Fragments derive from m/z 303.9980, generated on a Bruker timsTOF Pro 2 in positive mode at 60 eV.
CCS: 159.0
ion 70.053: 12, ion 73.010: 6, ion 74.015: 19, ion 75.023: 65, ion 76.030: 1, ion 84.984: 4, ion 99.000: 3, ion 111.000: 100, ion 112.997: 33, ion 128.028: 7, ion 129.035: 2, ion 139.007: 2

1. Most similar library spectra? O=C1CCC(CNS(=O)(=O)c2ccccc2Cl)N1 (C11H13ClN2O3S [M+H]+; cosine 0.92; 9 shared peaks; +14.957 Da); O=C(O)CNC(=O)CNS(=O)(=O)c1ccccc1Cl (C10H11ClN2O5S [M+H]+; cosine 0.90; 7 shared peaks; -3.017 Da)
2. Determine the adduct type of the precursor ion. [M+H]+
3. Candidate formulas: C7H11ClNO8P (-1.2 ppm), C10H10ClN3O2S2 (+1.4 ppm), C7H9Cl2F2N5S (-5.5 ppm), C11H5N5O2S2 (+7.4 ppm), C7H5F4N3O4S (-9.8 ppm); 57 CHNOPSFCl formulas within 10 ppm
4. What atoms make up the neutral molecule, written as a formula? C10H10ClN3O2S2
5. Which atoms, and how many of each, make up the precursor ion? C10H11ClN3O2S2+
6. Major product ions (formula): 111.000 C6H4Cl+; 75.023 C6H3+; 74.015 C6H2+
7. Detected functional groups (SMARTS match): sulfonamide; benzene ring; aryl chloride
8. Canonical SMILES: CCc1nnc(NS(=O)(=O)c2ccccc2Cl)s1
9. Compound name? 2-chloro-N-(5-ethyl-1,3,4-thiadiazol-2-yl)benzene-1-sulfonamide
